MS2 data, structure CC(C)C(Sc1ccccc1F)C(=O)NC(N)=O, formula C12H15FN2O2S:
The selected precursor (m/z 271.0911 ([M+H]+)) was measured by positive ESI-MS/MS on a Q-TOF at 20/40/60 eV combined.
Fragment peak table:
{83.029, 8} | {83.049, 5} [C5H7O+] | {87.026, 4} [C4H7S+] |
{127.002, 12} [C6H4FS+] | {129.018, 3} [C6H6FS+] | {141.018, 27} [C7H6FS+] |
{183.065, 100} [C10H12FS+] | {185.062, 7}
